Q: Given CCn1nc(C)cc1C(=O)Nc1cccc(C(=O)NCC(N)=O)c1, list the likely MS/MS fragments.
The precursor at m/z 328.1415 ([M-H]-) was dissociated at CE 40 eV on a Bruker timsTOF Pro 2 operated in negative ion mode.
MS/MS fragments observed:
dominant [>30%]: 218.0577 [C10H8N3O3-] 118.0298 [C7H4NO-] 99.0200 [C3H3N2O2-] 81.0458 [C4H5N2-]
intermediate [5-30%]: 201.0294 [C10H5N2O3-] 175.0505 [C9H7N2O2-] 173.0345 [C9H5N2O2-] 157.0409 [C9H5N2O-]
minor [<5%]: 200.0454 [C10H6N3O2-] 175.0565
Ion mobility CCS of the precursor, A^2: 183.8
